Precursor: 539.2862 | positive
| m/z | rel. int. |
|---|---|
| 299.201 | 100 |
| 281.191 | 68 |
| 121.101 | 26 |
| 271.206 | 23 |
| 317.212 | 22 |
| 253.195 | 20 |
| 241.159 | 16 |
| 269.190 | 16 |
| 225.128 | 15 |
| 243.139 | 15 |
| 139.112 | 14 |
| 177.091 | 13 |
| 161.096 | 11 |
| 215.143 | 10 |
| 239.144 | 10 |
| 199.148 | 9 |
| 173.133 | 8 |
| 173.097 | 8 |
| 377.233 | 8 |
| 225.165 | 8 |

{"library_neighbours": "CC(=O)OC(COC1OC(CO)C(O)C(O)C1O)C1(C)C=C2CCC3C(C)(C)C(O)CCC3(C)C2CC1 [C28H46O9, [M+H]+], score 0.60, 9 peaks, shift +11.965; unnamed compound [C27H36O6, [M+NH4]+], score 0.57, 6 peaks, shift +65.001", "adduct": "[M+H]+", "neutral_mass": "538.2778", "candidate_formulas": "C28H42O10 (+2.1 ppm), C26H44F2O7S (+2.5 ppm), C26H45Cl2F5O (+4.0 ppm); 142 CHNOPSFCl formulas within 5 ppm", "formula": "C28H42O10", "fragments": "317.212 C20H29O3+, 299.201 C20H27O2+, 281.191 C20H25O+, 271.206 C19H27O+, 253.195 C19H25+", "groups": "ester; ketone; alcohol; glycoside", "smiles": "CC(=O)OC12CC(C)C(O)C1C=C(COC1OC(CO)C(O)C(O)C1O)CCC1C(C=C(C)C2=O)C1(C)C", "instrument": "Orbitrap ID-X", "collision_energy": "NCE 20"}
